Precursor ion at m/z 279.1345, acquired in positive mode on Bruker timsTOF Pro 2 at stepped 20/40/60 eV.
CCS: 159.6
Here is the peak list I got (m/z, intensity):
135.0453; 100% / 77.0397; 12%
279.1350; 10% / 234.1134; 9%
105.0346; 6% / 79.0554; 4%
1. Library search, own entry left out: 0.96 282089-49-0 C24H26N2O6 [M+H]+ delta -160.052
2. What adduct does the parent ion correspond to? [M+H]+
3. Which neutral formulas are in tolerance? C14H18N2O4 (+2.0 ppm), C17H17F3 (-3.6 ppm), C9H19ClN6O2 (+5.1 ppm); 19 CHNOPSFCl formulas within 10 ppm
4. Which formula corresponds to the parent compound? C14H18N2O4
5. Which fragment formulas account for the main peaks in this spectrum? 234.1134 C13H16NO3+, 135.0453 C8H7O2+, 77.0397 C6H5+
6. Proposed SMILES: CC1OCCN(Cc2cccc3c2OCO3)C1C(N)=O
